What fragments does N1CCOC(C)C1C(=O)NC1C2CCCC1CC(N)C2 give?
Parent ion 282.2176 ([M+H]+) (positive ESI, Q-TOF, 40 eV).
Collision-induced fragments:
m/z (Th): 79.0547; 80.0498; 82.0652; 93.0701; 100.0761; 121.1019; 138.1284
Relative: 0.11; 0.04; 0.12; 0.17; 1.00; 0.34; 0.23
assignment: C6H7+; C5H6N+; C5H8N+; C7H9+; C5H10NO+; C9H13+; C9H16N+
